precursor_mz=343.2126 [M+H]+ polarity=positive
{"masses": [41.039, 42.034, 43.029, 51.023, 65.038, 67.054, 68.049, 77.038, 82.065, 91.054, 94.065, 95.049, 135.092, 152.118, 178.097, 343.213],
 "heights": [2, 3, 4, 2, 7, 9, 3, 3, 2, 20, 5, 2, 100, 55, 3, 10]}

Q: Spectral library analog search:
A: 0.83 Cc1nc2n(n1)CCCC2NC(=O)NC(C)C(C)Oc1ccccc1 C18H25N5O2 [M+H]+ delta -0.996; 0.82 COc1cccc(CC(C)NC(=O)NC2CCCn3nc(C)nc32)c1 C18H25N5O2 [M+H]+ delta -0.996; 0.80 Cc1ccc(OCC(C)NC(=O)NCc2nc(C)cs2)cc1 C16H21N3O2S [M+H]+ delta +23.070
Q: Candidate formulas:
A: C19H26N4O2 (-0.7 ppm), C11H28ClFN8O (-1.6 ppm), C12H26N10S (-2.7 ppm), C18H30O6 (+3.2 ppm), C14H29F3N4S (-3.4 ppm); 17 CHNOPSFCl formulas within 5 ppm
Q: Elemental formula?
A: C19H26N4O2
Q: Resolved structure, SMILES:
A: CCCCOc1ccc(NC(=O)NCc2cc(C3CC3)n(C)n2)cc1
Q: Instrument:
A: Orbitrap ID-X, MSn scans merged into one pseudo-MS2
Q: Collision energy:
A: NCE 15/20/30/40/60 merged
